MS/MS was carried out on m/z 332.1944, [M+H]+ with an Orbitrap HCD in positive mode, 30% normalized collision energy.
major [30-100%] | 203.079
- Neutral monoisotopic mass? 331.1871
- Formula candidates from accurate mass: C16H24F3N3O (-0.1 ppm), C19H23F2N3 (+3.4 ppm), C9H21F4N9 (+4.6 ppm); 12 CHNOPSFCl formulas within 5 ppm
- Best-fit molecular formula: C16H24F3N3O
- Fragmentation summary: 203.079 C9H10F3N2+
- Enter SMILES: CC1(C)CC(NCc2nc(C(F)(F)F)n3c2CCCC3)CCO1
